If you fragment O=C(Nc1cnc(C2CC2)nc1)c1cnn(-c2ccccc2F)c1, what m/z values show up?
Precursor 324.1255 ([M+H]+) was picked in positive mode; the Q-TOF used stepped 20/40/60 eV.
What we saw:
- INTENSE (above 30% of base peak): 189.0469 [C10H6FN2O+] 324.1264 [C17H15FN5O+]
- MODERATE (5-30%): 122.0405 134.0403 136.0874 [C7H10N3+]
- FAINT (below 5%): 95.0296 [C6H4F+] 107.0296 108.0562 114.0344 118.0290 133.0448 137.0744 141.0454 147.0362 161.0512 [C9H6FN2+] 162.0354 162.0659 [C8H8N3O+] 163.0325
